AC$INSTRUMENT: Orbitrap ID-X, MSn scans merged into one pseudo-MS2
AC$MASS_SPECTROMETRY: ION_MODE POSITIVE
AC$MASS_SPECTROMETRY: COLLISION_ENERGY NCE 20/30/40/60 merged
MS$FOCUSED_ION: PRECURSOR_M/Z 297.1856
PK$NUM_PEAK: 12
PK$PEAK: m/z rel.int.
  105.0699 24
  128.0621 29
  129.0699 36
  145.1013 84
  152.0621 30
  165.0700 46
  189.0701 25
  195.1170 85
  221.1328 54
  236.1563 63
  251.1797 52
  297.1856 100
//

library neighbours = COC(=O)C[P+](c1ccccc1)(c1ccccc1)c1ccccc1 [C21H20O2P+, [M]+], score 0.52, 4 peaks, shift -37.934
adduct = [M+H-2H2O]+
neutral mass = 332.1988
formula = C20H28O4
fragments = 236.1563 C18H20+, 195.1170 C15H15+, 145.1013 C11H13+
